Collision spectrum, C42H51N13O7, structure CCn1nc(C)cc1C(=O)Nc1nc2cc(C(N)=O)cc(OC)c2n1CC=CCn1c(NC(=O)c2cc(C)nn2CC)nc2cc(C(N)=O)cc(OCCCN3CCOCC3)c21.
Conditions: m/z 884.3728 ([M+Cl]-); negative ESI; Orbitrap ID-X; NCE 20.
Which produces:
peak_mz	intensity	ion
341.135	999
454.220	855
848.394	240	C42H50N13O7-
506.250	121
